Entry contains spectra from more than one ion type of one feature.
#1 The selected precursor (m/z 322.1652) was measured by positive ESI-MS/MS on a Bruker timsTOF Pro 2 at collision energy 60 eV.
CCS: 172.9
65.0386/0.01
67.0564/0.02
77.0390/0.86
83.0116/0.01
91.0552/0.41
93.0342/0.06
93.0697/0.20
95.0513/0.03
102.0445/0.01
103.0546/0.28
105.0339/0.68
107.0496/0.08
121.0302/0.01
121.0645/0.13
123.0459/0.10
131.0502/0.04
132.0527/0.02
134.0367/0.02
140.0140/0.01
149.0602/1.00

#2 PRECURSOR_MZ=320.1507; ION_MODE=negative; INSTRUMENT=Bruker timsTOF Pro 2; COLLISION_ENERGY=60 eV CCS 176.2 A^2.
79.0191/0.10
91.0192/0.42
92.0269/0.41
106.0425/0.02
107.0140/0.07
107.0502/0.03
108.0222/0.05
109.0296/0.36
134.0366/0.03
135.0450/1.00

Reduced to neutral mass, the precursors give 321.1579 from 322.1652 as [M+H]+, 321.1580 from 320.1507 as [M-H]-.
{"formula": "C17H23NO5", "fragments": "from the [M-H]- precursor, 135.0450 C8H7O2-; 109.0296 C6H5O2-; 92.0269 C6H4O-; 91.0192 C6H3O-; 79.0191 C5H3O-", "smiles": "O=C(O)C(CNCc1cccc2c1OCCO2)C1CCOCC1", "name": "3-{[(2,3-dihydro-1,4-benzodioxin-5-yl)methyl]amino}-2-(oxan-4-yl)propanoic acid"}
